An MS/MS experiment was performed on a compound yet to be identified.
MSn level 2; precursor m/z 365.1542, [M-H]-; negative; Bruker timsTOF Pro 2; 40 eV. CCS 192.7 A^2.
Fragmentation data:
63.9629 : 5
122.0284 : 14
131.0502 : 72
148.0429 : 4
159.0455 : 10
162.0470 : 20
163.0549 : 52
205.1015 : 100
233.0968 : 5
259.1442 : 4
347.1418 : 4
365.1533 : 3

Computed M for [M-H]-: 365.1542 + 1.0073 = 366.1615
Mass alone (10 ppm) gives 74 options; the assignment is C18H26N2O4S, error +0.4 ppm, RDBE 7.
Product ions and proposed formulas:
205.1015 C8H17N2O2S-, loss of C10H8O2
163.0549 C5H11N2O2S-, loss of C13H14O2
162.0470 C5H10N2O2S-, loss of C13H15O2
131.0502 C9H7O-, loss of C9H18N2O3S
122.0284 C3H8NO2S-, loss of C15H17NO2
Portions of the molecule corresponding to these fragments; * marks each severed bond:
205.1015 *N1CCC(NS(=O)(=O)CCC)CC1
163.0549 *N1CCC(NS(*)(=O)=O)CC1
162.0470 *N1CCC(NS(*)(=O)=O)CC1
131.0502 *C1(O)Cc2ccccc2C1
The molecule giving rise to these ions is CCCS(=O)(=O)NC1CCN(C(=O)C2(O)Cc3ccccc3C2)CC1 (C18H26N2O4S).
